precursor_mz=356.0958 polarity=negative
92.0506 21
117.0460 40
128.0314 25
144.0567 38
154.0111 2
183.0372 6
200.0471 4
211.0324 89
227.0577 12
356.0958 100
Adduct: [M-H]-
Determine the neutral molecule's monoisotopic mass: 357.1037
Neutral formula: C17H13F2N5O2
Exercise: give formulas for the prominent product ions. 227.0577 C11H7N4O2-, 211.0324 C9H5F2N2O2-, 183.0372 C8H5F2N2O-, 144.0567 C8H6N3-, 128.0314 C6H4F2N-, 92.0506 C6H6N-
Structure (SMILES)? O=C(CNC(=O)c1cnn(-c2ccccc2)n1)Nc1ccc(F)c(F)c1
Identified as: N-(3,4-difluorophenyl)-2-[(2-phenyl-2H-1,2,3-triazol-4-yl)formamido]acetamide
MS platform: Bruker timsTOF Pro 2
Which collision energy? 20/40/60 eV combined
CCS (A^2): 194.4
